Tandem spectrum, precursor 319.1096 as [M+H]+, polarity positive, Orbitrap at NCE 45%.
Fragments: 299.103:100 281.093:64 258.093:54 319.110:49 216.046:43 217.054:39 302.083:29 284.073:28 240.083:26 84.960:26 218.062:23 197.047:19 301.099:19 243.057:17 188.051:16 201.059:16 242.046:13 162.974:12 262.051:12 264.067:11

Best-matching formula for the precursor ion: C16H16FN2O4+
Losses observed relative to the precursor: H3N (ammonia) to 302.083, FH (hydrogen fluoride) to 299.103
Proposed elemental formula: C16H15FN2O4
List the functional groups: carboxylic acid, primary amine, benzene ring, pyridine, aryl fluoride
Proper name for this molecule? Pazufloxacin
Best-matching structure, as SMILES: CC1COc2c(C3(N)CC3)c(F)cc3c(=O)c(C(=O)O)cn1c23
